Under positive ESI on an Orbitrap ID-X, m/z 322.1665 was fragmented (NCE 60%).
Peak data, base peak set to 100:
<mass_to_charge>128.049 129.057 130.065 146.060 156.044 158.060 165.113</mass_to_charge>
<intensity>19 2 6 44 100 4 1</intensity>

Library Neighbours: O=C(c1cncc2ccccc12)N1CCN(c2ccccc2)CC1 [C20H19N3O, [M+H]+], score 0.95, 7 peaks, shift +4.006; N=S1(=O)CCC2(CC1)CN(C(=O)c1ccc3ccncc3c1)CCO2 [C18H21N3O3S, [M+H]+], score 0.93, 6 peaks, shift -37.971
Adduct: [M+H]+
Candidate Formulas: C10H21ClFN9 (-0.1 ppm), C18H19N5O (+0.8 ppm), C10H23N7O3S (+2.8 ppm); 14 CHNOPSFCl formulas within 5 ppm
Formula: C18H19N5O
Fragments: 158.060 C10H8NO+; 156.044 C10H6NO+; 130.065 C9H8N+; 128.049 C9H6N+
Groups: amide, benzene ring, pyridine, piperidine
Smiles: Cc1nc(C2CCN(C(=O)c3ccc4ncccc4c3)CC2)n[nH]1
Name: 6-[4-(5-METHYL-4H-1,2,4-TRIAZOL-3-YL)PIPERIDINE-1-CARBONYL]QUINOLINE
